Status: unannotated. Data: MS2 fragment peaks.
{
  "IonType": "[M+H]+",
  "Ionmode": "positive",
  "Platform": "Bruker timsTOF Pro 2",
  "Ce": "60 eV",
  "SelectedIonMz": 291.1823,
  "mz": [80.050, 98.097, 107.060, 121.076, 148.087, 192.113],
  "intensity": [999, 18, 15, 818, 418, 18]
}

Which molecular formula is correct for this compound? C15H22N4O2
Inferred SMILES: Cc1nc(C)c(C(=O)N2CCNC(=O)C2C(C)C)nc1C
